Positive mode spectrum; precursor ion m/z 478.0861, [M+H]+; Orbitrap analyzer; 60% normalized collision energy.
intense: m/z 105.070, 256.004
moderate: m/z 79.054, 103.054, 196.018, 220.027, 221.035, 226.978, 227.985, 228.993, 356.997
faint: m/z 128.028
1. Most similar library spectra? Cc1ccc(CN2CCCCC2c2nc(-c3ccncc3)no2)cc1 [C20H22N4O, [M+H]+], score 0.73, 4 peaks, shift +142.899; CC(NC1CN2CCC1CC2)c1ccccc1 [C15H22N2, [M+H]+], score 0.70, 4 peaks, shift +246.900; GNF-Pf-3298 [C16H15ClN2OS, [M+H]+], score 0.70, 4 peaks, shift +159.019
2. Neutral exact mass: 477.0793
3. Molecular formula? C21H21Cl2N5O2S
4. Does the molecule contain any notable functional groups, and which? amide, thioether, benzene ring, aryl chloride
5. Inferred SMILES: CC(NC(=O)CSc1nnc(CC(=O)Nc2ccc(Cl)c(Cl)c2)n1C)c1ccccc1
